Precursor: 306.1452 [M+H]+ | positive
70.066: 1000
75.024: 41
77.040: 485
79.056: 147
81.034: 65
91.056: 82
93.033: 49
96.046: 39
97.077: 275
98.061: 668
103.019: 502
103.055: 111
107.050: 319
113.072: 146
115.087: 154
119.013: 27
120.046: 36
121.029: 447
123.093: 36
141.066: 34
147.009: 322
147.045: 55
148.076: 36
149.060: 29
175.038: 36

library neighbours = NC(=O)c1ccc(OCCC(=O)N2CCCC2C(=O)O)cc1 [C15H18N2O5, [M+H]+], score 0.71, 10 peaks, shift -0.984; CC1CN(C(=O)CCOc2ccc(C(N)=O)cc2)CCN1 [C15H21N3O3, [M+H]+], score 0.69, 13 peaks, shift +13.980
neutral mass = 305.1376
candidate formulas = C15H19N3O4 (+1.2 ppm), C12H20FN3O5 (-2.5 ppm), C18H18F3N (-4.0 ppm), C14H22F2NO2P (+7.5 ppm); 26 CHNOPSFCl formulas within 10 ppm
formula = C15H19N3O4
fragments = 121.029 C7H5O2+, 115.087 C5H11N2O+, 107.050 C7H7O+, 103.019 C7H3O+, 98.061 C5H8NO+, 97.077 C5H9N2+, 77.040 C6H5+, 70.066 C4H8N+
smiles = N1CCCC(NC(=O)CCOc2ccc(C(N)=O)cc2)C1=O
name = 4-{2-[(2-oxopiperidin-3-yl)carbamoyl]ethoxy}benzamide
instrument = Bruker timsTOF Pro 2
collision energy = 60 eV
ccs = 160.3
